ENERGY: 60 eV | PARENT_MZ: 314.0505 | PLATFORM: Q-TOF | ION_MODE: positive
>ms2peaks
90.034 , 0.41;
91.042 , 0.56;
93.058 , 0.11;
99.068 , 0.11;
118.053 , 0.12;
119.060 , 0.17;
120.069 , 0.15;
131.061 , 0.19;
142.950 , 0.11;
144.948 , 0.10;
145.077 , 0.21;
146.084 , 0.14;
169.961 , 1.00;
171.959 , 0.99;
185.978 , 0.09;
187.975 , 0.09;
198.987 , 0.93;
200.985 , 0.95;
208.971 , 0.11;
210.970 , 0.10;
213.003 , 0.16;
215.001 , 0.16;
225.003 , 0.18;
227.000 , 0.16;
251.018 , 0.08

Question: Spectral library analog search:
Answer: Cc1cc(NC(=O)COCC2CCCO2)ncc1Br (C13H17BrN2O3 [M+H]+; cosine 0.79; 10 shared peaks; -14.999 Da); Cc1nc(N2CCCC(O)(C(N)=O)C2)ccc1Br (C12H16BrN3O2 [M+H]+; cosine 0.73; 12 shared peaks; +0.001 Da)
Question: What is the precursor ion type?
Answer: [M+H]+
Question: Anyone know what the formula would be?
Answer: C12H16BrN3O2
Question: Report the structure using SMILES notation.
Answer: Cc1cc(Br)cnc1N1CCCC(O)(C(N)=O)C1
